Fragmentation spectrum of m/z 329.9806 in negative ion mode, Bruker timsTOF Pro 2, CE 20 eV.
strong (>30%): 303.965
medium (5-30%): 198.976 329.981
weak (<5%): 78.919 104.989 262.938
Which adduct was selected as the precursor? [M-H]-. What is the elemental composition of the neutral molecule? C12H14BrNO3S. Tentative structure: C#CC(C)NS(=O)(=O)Cc1cc(OC)ccc1Br. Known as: 1-(2-bromo-5-methoxyphenyl)-N-(but-3-yn-2-yl)methanesulfonamide.
